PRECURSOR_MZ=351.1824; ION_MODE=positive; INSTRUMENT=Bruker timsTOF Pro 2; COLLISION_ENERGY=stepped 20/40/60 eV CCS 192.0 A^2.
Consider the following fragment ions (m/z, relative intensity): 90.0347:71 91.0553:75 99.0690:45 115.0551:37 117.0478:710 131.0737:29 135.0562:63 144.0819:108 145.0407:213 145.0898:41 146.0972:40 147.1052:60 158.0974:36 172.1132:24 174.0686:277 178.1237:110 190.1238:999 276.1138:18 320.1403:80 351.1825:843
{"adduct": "[M+H]+", "formula": "C20H22N4O2", "name": "5-cyano-6-methyl-N-{[(2S,3S)-4-methyl-3-phenylmorpholin-2-yl]methyl}pyridine-2-carboxamide", "smiles": "Cc1nc(C(=O)NCC2OCCN(C)C2c2ccccc2)ccc1C#N"}
